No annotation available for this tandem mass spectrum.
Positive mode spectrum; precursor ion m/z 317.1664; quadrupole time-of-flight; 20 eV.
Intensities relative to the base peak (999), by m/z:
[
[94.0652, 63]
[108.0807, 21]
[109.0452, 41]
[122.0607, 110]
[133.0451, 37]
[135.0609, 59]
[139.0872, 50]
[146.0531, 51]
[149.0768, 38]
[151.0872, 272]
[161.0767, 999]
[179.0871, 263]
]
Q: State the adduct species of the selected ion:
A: [M+H]+
Q: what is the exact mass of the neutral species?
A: 316.1587
Q: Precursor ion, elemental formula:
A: C18H22FN2O2+
Q: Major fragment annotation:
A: 179.0871 C11H12FO+, 161.0767 C11H10F+, 94.0652 C6H8N+
Q: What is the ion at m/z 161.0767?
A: C11H10F+
Q: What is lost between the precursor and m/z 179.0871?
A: C7H10N2O
Q: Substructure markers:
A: 109.0452 = fluorobenzyl
Q: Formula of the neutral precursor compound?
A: C18H21FN2O2
Q: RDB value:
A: 9
Q: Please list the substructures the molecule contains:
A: amide; nitrile; benzene ring; aryl fluoride
Q: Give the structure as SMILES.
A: N#CC1(C(=O)NCC2CCOC2c2ccc(F)cc2)CCCC1
